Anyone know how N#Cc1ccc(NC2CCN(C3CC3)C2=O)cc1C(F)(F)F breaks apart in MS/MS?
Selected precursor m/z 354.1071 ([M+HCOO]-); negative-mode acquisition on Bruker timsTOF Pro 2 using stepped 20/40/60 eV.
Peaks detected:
s (30-100%):
308.101
m (5-30%):
170.022 / 171.035 / 184.038 / 185.033 / 211.049
w (0-5%):
205.059
CCS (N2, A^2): 177.9
